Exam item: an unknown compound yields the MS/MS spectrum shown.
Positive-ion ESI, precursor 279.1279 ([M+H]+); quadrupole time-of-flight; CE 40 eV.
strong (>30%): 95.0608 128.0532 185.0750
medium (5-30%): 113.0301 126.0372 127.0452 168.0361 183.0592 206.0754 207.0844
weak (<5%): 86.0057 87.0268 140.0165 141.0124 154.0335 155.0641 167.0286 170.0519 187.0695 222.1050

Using [M+H]+, the arithmetic 279.1279 - 1.0073 gives 278.1206 Da for M.
Against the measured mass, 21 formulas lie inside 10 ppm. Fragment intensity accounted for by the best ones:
C13H18N4OS +1.8 ppm, 99%
C10H19FN4O2S -2.3 ppm, 94%
C11H23N2O2PS -4.2 ppm, 93%
Highest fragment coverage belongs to C13H18N4OS, which deviates by +1.8 ppm and has RDBE 7.
Interpretation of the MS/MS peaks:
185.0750 C8H13N2OS+, loss of C5H6N2
183.0592 C8H11N2OS+, loss of C5H8N2
168.0361 C7H8N2OS+, loss of C6H11N2
154.0335 C7H8NOS+, loss of C6H11N3
128.0532 C6H10NS+, loss of C7H9N3O
127.0452 C6H9NS+, loss of C7H10N3O
126.0372 C6H8NS+, loss of C7H11N3O
113.0301 C5H7NS+, loss of C8H12N3O
95.0608 C5H7N2+, loss of C8H12N2OS
Matched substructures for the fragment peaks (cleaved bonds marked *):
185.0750 *N(C)C(=O)c1cnc(C(C)C)s1
183.0592 *N(C)C(=O)c1cnc(C(C)C)s1
154.0335 *C(=O)c1cnc(C(C)C)s1
128.0532 *c1cnc(C(C)C)s1
Everything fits c1(C(C)C)ncc(C(=O)N(C)Cc2cnn(C)c2)s1, a C13H18N4OS molecule.
